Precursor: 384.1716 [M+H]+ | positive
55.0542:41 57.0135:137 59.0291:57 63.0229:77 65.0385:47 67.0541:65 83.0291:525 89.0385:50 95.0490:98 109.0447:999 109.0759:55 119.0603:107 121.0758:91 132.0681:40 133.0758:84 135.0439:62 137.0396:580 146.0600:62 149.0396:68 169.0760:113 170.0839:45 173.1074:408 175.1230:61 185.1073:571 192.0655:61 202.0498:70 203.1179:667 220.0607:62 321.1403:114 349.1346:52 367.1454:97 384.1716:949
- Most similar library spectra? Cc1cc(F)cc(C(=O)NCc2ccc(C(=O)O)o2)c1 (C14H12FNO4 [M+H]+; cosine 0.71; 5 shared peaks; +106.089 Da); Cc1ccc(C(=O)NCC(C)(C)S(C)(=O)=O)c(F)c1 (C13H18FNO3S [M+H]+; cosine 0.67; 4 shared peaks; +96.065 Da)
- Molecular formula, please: C21H22FN3O3
- Fragmentation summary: 321.1403 C20H18FN2O+, 203.1179 C12H15N2O+, 185.1073 C12H13N2+, 173.1074 C11H13N2+, 169.0760 C11H9N2+, 137.0396 C8H6FO+, 109.0447 C7H6F+, 83.0291 C5H4F+
- What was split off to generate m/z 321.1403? CH5NO2
- Which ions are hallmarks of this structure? 109.0447 = fluorobenzyl
- Annotated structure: NC(=O)C1CCN(c2ccccc2NC(=O)C2Cc3cc(F)ccc3O2)CC1
- Instrument: Orbitrap ID-X, MSn scans merged into one pseudo-MS2
- Collision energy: stepped or merged NCE 20/40/45/60
